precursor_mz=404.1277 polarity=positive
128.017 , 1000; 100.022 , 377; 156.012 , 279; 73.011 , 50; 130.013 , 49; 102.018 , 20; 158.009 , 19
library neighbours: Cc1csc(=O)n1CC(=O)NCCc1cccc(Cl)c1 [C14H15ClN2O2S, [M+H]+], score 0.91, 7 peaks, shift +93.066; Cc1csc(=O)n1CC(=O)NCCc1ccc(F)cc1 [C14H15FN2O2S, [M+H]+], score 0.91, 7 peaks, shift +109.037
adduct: [M+H]+
neutral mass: 403.1202
formula: C19H21N3O5S
fragments: 156.012 C6H6NO2S+; 128.017 C5H6NOS+; 100.022 C4H6NS+
groups: amide, benzene ring, morpholine, thiazole
smiles: Cc1csc(=O)n1CC(=O)N1CC(C(=O)N2CCOCC2)Oc2ccccc21
instrument: Bruker timsTOF Pro 2
collision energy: 40 eV
ccs: 183.3
